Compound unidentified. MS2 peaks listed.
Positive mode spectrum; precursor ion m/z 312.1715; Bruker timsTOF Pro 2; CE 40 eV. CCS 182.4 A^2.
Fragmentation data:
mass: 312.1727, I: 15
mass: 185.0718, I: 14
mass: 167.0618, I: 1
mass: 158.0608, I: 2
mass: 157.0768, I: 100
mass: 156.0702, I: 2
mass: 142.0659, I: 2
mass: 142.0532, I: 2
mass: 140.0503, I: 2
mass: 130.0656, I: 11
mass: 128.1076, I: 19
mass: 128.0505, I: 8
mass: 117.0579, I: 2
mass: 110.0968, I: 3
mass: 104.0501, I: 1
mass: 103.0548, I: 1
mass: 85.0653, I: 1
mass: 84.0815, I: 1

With [M+H]+ as the ion type, we get M = 312.1715 - 1.0073 = 311.1642.
Accurate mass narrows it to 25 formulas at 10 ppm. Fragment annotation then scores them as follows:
C9H23FN7O2P +2.4 ppm, 91%
C18H21N3O2 +2.7 ppm, 99%
C8H22FN9OS -3.2 ppm, 87%
C8H19F2N9O2 +4.0 ppm, 97%
C11H18FN9O +7.7 ppm, 91%
Rather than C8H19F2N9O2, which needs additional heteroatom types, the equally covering C18H21N3O2 is selected (+2.7 ppm, RDBE 10).
Here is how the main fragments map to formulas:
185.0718 C11H9N2O+, loss of C7H13NO
157.0768 C10H9N2+, loss of C8H13NO2
130.0656 C9H8N+, loss of C9H14N2O2
128.1076 C7H14NO+, loss of C11H8N2O
128.0505 C9H6N+, loss of C9H16N2O2
Identified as 1-{octahydrocyclopenta[b][1,4]oxazin-4-yl}-2-(1-phenyl-1H-pyrazol-4-yl)ethan-1-one (C18H21N3O2); SMILES: c1ccccc1-n1cc(CC(=O)N2CCOC3CCCC32)cn1
